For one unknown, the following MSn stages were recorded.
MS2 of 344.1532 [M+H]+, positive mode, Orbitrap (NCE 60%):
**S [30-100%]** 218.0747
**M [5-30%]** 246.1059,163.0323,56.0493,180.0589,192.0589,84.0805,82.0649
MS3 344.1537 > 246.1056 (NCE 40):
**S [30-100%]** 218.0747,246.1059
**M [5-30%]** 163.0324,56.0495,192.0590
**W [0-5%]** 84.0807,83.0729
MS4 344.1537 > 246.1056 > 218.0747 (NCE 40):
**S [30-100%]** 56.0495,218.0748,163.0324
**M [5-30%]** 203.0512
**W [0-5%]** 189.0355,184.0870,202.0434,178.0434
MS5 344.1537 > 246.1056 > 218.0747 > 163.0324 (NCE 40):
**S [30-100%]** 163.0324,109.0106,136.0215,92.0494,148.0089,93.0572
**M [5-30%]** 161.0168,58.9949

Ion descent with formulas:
C17H22N5OS+ -(C4H6N2O)-> C13H16N3S+ -(C2H4)-> C11H12N3S+ -(C3H5N)-> C8H7N2S+
{"formula": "C17H21N5OS", "smiles": "CCc1nc(C2CCCCN2c2ncnc3sc(C)c(C)c23)no1"}
